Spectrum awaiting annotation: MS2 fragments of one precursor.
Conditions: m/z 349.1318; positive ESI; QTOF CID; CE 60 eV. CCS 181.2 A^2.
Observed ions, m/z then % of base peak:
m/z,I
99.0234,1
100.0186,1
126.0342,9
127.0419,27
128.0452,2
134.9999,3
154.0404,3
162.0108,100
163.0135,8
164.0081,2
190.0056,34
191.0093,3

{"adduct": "[M+H]+", "formula": "C18H21ClN2O3", "smiles": "O=C(c1cc(Cl)cc2cccnc12)N1CC(COC)OC(C)(C)C1"}
